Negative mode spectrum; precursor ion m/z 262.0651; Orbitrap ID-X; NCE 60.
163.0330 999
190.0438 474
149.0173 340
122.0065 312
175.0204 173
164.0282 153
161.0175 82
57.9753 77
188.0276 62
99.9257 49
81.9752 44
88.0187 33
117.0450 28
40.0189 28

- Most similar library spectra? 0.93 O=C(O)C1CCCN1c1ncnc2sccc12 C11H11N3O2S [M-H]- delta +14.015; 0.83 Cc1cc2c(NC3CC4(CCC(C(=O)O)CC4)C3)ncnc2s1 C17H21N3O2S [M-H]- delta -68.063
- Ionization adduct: [M-H]-
- Neutral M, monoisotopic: 263.0728
- Candidate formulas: C12H13N3O2S (-1.8 ppm), C10H7F2N7 (-2.7 ppm), C7H16F2NO5P (-4.0 ppm), C13H14NO3P (+4.7 ppm); 17 CHNOPSFCl formulas within 5 ppm
- State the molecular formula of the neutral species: C12H13N3O2S
- Peak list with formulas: 190.0438 C9H8N3S-, 163.0330 C8H7N2S-, 149.0173 C7H5N2S-
- Propose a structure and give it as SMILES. Cc1cc2c(N3CCCC3C(=O)O)ncnc2s1
